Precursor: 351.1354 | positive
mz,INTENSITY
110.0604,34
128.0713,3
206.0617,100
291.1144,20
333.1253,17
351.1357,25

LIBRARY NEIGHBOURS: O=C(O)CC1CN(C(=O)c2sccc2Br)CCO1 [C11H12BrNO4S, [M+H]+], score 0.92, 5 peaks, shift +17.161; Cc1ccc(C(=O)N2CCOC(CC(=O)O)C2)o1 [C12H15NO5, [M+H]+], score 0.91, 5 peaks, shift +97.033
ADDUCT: [M+H]+
FORMULA: C17H19FN2O5
FRAGMENTS: 333.1253 C17H18FN2O4+; 291.1144 C15H16FN2O3+; 206.0617 C11H9FNO2+; 110.0604 C6H8NO+
NAME: 2-{4-[2-fluoro-5-(2-oxopyrrolidin-1-yl)benzoyl]morpholin-2-yl}acetic acid
SMILES: O=C(O)CC1CN(C(=O)c2cc(N3CCCC3=O)ccc2F)CCO1
INSTRUMENT: Bruker timsTOF Pro 2
COLLISION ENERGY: 20 eV
CCS: 175.9
